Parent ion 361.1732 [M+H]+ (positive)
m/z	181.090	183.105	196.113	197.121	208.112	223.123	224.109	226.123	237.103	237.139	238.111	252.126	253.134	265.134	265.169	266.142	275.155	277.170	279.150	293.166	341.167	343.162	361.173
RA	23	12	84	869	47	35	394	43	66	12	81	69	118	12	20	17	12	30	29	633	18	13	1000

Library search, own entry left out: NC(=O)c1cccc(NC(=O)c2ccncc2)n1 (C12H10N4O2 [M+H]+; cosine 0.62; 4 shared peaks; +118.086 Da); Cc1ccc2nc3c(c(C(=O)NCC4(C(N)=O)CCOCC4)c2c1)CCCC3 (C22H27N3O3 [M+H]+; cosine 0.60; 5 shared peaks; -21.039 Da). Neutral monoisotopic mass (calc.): 360.1649. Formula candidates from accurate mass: C14H28Cl2F2N4 (0.0 ppm), C12H29N2O8P (-0.6 ppm), C20H22F2N2O2 (+2.7 ppm), C12H27ClF2N6S (-4.2 ppm), C19H24N2O5 (-7.2 ppm); 69 CHNOPSFCl formulas within 10 ppm. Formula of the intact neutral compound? C20H22F2N2O2. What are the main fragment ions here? 253.134 C16H17N2O+, 252.126 C16H16N2O+, 226.123 C15H16NO+, 223.123 C15H15N2+, 208.112 C15H14N+. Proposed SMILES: Cc1cc(C)c2c(C(=O)N3CCC(OC(F)F)C3)cc(C3CC3)nc2c1. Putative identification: 2-cyclopropyl-4-[(3S)-3-(difluoromethoxy)pyrrolidine-1-carbonyl]-5,7-dimethylquinoline. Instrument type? Bruker timsTOF Pro 2. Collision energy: 40 eV. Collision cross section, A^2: 187.7.
